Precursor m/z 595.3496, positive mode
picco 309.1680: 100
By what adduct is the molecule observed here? [2M+Na]+. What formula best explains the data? C16H22N4O. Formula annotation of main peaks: 309.1680 C16H22N4NaO+. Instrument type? Bruker timsTOF Pro 2. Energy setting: 20 eV. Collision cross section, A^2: 250.4.
